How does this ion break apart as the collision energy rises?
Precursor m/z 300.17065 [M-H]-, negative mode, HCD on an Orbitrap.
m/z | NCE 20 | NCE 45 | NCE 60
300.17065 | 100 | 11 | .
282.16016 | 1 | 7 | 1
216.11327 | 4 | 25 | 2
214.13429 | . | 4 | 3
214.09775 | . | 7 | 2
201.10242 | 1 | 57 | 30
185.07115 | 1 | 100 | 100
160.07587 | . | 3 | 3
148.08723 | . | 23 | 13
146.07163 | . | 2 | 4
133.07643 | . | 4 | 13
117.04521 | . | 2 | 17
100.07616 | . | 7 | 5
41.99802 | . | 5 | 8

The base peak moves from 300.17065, C17H22N3O2-, at the lowest energy to 185.07115, C11H9N2O-, at the highest.
- Which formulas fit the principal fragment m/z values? 216.11327 C12H14N3O-; 201.10242 C12H13N2O-; 185.07115 C11H9N2O-; 148.08723 C8H10N3-; 133.07643 C8H9N2-
- Best-fit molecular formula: C17H23N3O2
- Give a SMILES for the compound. CCCCC(=O)NN=C(C)c1cccc(NC(=O)C2CC2)c1
